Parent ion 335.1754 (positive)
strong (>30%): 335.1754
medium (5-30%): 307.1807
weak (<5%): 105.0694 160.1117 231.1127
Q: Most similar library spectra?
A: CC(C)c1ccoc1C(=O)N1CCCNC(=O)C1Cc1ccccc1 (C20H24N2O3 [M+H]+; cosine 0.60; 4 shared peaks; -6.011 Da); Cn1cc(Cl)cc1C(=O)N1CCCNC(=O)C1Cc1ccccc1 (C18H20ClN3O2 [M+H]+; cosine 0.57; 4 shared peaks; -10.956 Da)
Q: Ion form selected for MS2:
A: [M+H]+
Q: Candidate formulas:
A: C21H22N2O2 (0.0 ppm), C11H20F2N8O2 (+1.2 ppm), C10H25ClF2N6O2 (-4.3 ppm); 20 CHNOPSFCl formulas within 5 ppm
Q: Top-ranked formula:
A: C21H22N2O2
Q: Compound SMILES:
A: Cc1ccc(N2C(=O)CC(N3CCc4ccccc4C3)C2=O)cc1C
Q: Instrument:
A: Orbitrap ID-X
Q: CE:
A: 20% (normalized)
